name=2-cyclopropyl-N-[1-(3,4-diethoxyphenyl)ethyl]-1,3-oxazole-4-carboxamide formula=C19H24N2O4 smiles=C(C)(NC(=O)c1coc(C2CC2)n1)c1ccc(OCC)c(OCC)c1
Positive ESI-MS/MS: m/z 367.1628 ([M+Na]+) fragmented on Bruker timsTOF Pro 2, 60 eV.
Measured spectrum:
137.0605 (100, C8H9O2+), 91.0550 (91, C7H7+), 119.0500 (56, C8H7O+), 165.0930 (14, C10H13O2+), 109.0674 (5, C7H9O+), 65.0375 (5), 82.0747 (3), 135.0452 (3, C8H7O2+), 77.0395 (2, C6H5+)
